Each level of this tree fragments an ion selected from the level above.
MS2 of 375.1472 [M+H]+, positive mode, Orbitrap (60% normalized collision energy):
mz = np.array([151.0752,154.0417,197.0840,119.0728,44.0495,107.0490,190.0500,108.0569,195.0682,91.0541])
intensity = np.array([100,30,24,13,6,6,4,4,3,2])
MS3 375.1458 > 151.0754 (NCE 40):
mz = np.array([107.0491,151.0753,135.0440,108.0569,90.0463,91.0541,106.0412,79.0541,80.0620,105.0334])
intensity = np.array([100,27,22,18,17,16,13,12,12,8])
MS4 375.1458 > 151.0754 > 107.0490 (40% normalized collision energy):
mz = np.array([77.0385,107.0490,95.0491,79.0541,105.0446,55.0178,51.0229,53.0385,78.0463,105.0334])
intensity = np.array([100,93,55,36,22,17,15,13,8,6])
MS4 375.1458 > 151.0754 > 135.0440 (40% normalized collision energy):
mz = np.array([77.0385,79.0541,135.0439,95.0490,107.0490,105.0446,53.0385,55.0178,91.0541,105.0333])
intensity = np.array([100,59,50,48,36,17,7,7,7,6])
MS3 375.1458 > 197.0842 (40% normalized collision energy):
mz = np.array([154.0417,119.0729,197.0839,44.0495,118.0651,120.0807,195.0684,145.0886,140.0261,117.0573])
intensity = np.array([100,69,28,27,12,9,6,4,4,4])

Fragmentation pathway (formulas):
C20H24ClN2O3+ -(C11H13ClN2O)-> C9H11O2+ -(C2H4O)-> C7H7O+
C20H24ClN2O3+ -(C11H13ClN2O)-> C9H11O2+ -(CH4)-> C8H7O2+
C20H24ClN2O3+ -(C10H10O3)-> C10H14ClN2+
{"formula": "C20H23ClN2O3", "smiles": "COc1ccc(CC(=O)N2CCN(c3ccc(Cl)cc3)CC2)cc1OC"}
